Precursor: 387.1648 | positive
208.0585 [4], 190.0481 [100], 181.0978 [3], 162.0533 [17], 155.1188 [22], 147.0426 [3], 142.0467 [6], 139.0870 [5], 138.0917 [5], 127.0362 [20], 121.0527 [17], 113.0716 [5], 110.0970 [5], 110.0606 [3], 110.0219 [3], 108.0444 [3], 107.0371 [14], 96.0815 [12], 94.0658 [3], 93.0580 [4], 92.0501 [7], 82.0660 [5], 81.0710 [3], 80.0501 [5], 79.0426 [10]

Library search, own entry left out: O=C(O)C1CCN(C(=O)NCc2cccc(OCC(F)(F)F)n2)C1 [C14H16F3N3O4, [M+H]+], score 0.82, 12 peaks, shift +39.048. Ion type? [M+H]+. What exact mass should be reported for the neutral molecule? 386.1566. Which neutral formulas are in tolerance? C12H19FN10O4 (+0.1 ppm), C13H23N8O4P (-1.2 ppm), C17H21F3N4O3 (+2.5 ppm), C15H32ClN2O3PS (+4.0 ppm), C13H28Cl2N6O3 (-6.4 ppm); 107 CHNOPSFCl formulas within 10 ppm. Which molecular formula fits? C17H21F3N4O3. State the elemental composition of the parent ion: C17H22F3N4O3+. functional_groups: lactam, urea, pyridine, piperidine, trifluoromethyl. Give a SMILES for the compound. O(CC(F)(F)F)c1cccc(CNC(=O)N2CCC3(CC2)CNC(=O)C3)n1. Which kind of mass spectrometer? Bruker timsTOF Pro 2. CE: 60 eV. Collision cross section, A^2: 186.4.
